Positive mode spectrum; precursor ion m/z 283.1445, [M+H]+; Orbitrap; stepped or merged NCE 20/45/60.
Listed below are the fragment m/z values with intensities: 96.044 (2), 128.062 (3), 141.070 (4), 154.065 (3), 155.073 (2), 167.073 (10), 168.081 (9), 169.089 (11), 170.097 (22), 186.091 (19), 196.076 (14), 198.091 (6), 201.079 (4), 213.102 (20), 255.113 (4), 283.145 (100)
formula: C17H18N2O2
smiles: Cc1cccc(-c2cncc(C(=O)NC3CCOC3)c2)c1
